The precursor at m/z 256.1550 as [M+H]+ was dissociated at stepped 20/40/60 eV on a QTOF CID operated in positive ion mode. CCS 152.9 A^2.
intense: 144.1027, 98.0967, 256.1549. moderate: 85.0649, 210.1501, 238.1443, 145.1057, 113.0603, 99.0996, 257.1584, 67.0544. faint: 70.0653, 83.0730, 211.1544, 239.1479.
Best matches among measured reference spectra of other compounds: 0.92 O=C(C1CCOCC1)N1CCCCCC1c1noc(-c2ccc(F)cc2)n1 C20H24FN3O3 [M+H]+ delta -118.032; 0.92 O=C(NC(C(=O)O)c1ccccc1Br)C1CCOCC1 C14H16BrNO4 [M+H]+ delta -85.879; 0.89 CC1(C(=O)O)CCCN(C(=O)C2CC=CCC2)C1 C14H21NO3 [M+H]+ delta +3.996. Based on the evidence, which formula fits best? C13H21NO4. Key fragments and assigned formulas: 144.1027 C7H14NO2+; 98.0967 C6H12N+; 85.0649 C5H9O+. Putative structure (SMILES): C(=O)(C1CCCOC1)N1CCCC(C)C1C(=O)O.
